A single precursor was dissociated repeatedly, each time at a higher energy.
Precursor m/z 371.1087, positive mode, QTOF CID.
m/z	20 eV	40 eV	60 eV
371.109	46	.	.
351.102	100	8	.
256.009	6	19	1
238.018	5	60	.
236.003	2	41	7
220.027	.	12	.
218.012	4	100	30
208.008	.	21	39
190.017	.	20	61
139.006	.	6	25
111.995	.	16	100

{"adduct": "[M+H]+", "fragments": "351.102 C16H17ClFN4O2+, 256.009 C10H5ClF2N3O+, 238.018 C10H6ClFN3O+, 236.003 C10H4ClFN3O+, 220.027 C10H7ClN3O+, 218.012 C10H5ClN3O+, 190.017 C9H5ClN3+", "formula": "C16H17ClF2N4O2", "smiles": "C1C(O)C(CC)CN1C(=O)c1cnn(-c2ncccc2Cl)c1C(F)F"}
